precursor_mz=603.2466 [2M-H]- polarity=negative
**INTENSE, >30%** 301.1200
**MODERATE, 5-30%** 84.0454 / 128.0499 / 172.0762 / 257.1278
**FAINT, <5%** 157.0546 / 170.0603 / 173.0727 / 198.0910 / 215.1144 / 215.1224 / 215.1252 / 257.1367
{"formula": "C16H18N2O4", "groups": "carboxylic acid, amide, benzene ring", "smiles": "C1CC1(C(=O)O)C(=O)NC1CCN(C(C)=O)c2ccccc21", "name": "1-[(1-acetyl-1,2,3,4-tetrahydroquinolin-4-yl)carbamoyl]cyclopropane-1-carboxylic acid", "instrument": "Bruker timsTOF Pro 2", "collision_energy": "stepped 20/40/60 eV", "ccs": "241.0"}
